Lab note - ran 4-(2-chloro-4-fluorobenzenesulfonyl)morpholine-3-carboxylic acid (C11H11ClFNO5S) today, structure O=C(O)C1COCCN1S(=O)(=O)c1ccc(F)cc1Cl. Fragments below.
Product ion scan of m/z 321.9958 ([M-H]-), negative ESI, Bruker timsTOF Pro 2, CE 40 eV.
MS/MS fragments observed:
128.991 100 C6H3ClF-
208.949 47
192.954 44 C6H3ClFO2S-
144.987 31
134.040 10
198.005 9
100.004 4 C3H2NO3-
142.994 2
128.034 2 C5H6NO3-
